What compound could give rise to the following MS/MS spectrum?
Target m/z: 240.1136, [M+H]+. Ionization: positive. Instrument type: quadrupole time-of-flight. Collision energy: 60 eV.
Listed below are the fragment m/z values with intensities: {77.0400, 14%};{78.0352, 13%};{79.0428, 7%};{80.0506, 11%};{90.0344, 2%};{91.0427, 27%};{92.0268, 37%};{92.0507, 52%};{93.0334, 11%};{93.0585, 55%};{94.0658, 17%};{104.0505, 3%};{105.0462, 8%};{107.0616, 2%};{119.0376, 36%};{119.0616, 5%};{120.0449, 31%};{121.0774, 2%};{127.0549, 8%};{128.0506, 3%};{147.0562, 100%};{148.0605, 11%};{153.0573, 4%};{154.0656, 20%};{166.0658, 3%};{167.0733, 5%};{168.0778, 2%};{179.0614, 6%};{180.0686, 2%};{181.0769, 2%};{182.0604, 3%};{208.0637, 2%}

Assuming [M+H]+, what neutral mass results? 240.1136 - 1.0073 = 239.1063 Da.
My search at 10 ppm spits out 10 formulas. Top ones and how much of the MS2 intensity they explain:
C14H13N3O +1.9 ppm, 97%
C11H14FN3O2 -2.8 ppm, 91%
C12H18NO2P -5.0 ppm, 88%
C13H18ClNO -5.7 ppm, 88%
Given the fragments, C14H13N3O is the most plausible formula (+1.9 ppm; RDBE 10).
The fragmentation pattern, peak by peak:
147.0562 C8H7N2O+, loss of C6H7N
120.0449 C7H6NO+, loss of C7H8N2
119.0376 C7H5NO+, loss of C7H9N2
93.0585 C6H7N+, loss of C8H7N2O
92.0507 C6H6N+, loss of C8H8N2O
Possible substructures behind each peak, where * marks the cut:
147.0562 *N(C)c1nc2ccccc2o1
120.0449 *c1nc2ccccc2o1
119.0376 *c1nc2ccccc2o1
93.0585 *Cc1ccccn1
Assigned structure CN(Cc1ccccn1)c1nc2ccccc2o1; molecular formula C14H13N3O.
